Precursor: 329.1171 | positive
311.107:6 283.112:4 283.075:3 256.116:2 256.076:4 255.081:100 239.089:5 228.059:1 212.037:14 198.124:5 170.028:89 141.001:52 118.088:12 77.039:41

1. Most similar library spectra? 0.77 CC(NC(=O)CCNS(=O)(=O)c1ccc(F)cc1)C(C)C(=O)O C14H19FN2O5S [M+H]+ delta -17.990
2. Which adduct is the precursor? [M+H]+
3. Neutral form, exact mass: 328.1093
4. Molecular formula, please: C14H20N2O5S
5. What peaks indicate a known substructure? 77.039 = phenyl
6. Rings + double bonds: 6
7. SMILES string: CCOC(=O)C(C)NC(=O)CCNS(=O)(=O)c1ccccc1
8. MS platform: Bruker timsTOF Pro 2
9. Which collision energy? 20/40/60 eV combined
10. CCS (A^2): 173.2
